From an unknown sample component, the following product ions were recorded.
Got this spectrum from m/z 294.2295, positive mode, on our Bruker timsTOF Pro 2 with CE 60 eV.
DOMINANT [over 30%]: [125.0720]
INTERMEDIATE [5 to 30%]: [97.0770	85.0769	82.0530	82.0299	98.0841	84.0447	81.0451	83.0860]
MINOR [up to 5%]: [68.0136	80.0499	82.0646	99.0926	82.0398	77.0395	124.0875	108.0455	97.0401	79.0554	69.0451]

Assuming [M+H]+, subtracting the adduct gives 294.2295 - 1.0073 = 293.2222 Da for the neutral.
Mass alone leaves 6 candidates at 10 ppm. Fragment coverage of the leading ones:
C12H28FN5O2 -1.6 ppm, 69%
C15H27N5O +2.3 ppm, 100%
C13H32N3O2P -3.4 ppm, 65%
C12H31N5OS -9.2 ppm, 15%
Most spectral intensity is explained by C15H27N5O; it sits at +2.3 ppm with RDBE 5.
Candidate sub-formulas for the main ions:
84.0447 C4H6NO+, loss of C11H22N4
83.0860 C6H11+, loss of C9H17N5O
82.0299 C4H4NO+, loss of C11H24N4
81.0451 C4H5N2+, loss of C11H23N3O
68.0136 C3H2NO+, loss of C12H26N4
Which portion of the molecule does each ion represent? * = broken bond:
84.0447 *CCCNC(*)=O
83.0860 *C1CCCCC1
82.0299 *CCCNC(*)=O
68.0136 *CCNC(*)=O
Match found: C15H27N5O / NCCCn1cc(C(=O)NCCCC2CCCCC2)nn1
